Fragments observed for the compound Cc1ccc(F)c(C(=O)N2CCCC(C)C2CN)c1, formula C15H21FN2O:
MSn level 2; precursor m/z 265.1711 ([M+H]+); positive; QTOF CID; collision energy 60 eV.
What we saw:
m/z 67.0546 I 39 <C5H7+>
m/z 83.0294 I 416
m/z 89.0388 I 48 <C7H5+>
m/z 95.0862 I 27 <C7H11+>
m/z 98.0971 I 21 <C6H12N+>
m/z 109.0453 I 999 <C7H6F+>
m/z 137.0402 I 537 <C8H6FO+>
CCS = 164.5
